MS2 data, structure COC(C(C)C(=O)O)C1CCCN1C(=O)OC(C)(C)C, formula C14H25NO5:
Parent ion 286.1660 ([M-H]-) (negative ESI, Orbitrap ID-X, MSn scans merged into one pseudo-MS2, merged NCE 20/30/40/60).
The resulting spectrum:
m/z,intensidade
41.9983,27
57.0340,7
73.0653,5
80.0267,4
108.0217,7
108.0818,11
123.0451,25
136.0765,17
154.0870,11
180.0663,15
186.1134,16
286.1665,100
